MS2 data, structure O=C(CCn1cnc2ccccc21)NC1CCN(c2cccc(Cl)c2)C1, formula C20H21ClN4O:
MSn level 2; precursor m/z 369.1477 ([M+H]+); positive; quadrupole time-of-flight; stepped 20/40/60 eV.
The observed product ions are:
Intense (> 30 %)	180.0583; 369.1492
Moderate (5–30 %)	111.0002; 119.0611; 138.0112; 173.0716; 178.0427
Faint (≤ 5 %)	117.0586; 130.0658; 131.0616; 143.0737; 251.0954
CCS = 176.6
